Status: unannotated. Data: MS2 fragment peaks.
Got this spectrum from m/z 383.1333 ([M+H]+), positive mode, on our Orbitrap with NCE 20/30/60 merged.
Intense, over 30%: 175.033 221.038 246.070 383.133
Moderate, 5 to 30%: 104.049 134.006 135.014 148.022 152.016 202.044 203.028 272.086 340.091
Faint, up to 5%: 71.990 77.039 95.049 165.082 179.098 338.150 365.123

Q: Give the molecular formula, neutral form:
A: C20H19FN4OS
Q: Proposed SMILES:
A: O=C(c1csc(Nc2ccccc2)n1)N1CCN(c2ccccc2F)CC1
